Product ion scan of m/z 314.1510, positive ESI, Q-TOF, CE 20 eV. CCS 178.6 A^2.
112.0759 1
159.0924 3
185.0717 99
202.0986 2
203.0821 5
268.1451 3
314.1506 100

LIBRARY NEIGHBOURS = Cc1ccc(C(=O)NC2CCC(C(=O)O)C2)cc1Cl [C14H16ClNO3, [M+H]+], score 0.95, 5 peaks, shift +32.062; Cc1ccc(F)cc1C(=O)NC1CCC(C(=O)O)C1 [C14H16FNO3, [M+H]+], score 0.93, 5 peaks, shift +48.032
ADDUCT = [M+H]+
NEUTRAL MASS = 313.1426
FORMULA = C17H19N3O3
PRECURSOR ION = C17H20N3O3+
FRAGMENTS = 203.0821 C11H11N2O2+; 185.0717 C11H9N2O+
RDBE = 10
SMILES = Cc1nn(-c2ccccc2)cc1C(=O)NC1CCC(C(=O)O)C1
